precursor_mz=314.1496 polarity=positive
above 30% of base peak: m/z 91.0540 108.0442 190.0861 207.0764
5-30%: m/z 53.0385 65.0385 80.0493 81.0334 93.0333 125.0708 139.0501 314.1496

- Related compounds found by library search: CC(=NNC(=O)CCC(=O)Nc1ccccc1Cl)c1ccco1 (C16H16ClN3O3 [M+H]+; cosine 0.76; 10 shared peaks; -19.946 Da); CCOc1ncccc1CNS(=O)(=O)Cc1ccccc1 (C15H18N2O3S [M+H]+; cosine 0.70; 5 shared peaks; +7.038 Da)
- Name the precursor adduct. [M+H]+
- Candidate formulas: C17H19N3O3 (-1.0 ppm), C10H19N9OS (-3.2 ppm), C17H22ClF2N (+4.6 ppm); 18 CHNOPSFCl formulas within 5 ppm
- what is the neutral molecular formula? C17H19N3O3
- Which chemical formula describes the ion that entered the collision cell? C17H20N3O3+
- For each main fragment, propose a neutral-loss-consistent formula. 207.0764 C10H11N2O3+; 190.0861 C11H12NO2+; 139.0501 C6H7N2O2+; 125.0708 C6H9N2O+; 108.0442 C6H6NO+; 93.0333 C6H5O+; 91.0540 C7H7+; 80.0493 C5H6N+
- Structure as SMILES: CC(=NNC(=O)CCC(=O)NCc1ccccc1)c1ccco1
- MS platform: Orbitrap ID-X, MSn scans merged into one pseudo-MS2
- Collision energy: stepped or merged NCE 15/20/40/60
